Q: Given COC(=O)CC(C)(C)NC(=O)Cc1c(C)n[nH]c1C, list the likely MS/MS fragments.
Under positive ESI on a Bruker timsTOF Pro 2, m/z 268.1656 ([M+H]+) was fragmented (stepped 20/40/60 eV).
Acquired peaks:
<peaks>
mz 68.0501 intens 4
mz 73.0654 intens 6
mz 83.0497 intens 9
mz 109.0764 intens 100
mz 115.0759 intens 4
mz 132.1023 intens 10
mz 137.0713 intens 16
mz 154.0979 intens 33
mz 194.1295 intens 4
mz 236.1397 intens 17
mz 268.1659 intens 11
</peaks>
